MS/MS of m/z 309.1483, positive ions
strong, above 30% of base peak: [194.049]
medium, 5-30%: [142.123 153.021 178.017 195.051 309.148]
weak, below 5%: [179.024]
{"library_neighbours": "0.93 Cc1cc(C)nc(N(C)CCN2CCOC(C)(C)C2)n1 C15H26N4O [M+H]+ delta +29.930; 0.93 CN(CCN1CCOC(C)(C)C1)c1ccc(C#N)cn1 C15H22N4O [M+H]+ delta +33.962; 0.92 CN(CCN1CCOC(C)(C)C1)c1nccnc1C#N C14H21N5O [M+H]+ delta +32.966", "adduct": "[M+H]+", "neutral_mass": "308.1404", "candidate_formulas": "C15H21ClN4O (+2.1 ppm), C15H29ClS2 (+3.6 ppm), C13H25O6P (+7.0 ppm), C11H25N4O2PS (-8.3 ppm), C18H17FN4 (-8.8 ppm); 36 CHNOPSFCl formulas within 10 ppm", "formula": "C15H21ClN4O", "smiles": "c1(Cl)cc(C#N)cnc1N(C)CCN1CCOC(C)(C)C1", "instrument": "Bruker timsTOF Pro 2", "collision_energy": "stepped 20/40/60 eV", "ccs": "172.9"}
